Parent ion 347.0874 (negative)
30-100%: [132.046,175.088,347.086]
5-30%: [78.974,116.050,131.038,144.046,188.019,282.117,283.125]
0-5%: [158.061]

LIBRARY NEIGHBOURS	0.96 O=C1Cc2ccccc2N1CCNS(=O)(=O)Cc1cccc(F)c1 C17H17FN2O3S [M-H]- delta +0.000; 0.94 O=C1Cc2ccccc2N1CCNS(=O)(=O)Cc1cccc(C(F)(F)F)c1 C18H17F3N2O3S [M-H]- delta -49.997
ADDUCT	[M-H]-
NEUTRAL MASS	348.0944
FORMULA	C17H17FN2O3S
FRAGMENTS	188.019 C7H7FNO2S-; 175.088 C10H11N2O-; 144.046 C9H6NO-; 132.046 C8H6NO-; 131.038 C8H5NO-
SMILES	O=C1Cc2ccccc2N1CCNS(=O)(=O)Cc1ccc(F)cc1
INSTRUMENT	Bruker timsTOF Pro 2
COLLISION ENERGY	stepped 20/40/60 eV
CCS	169.7
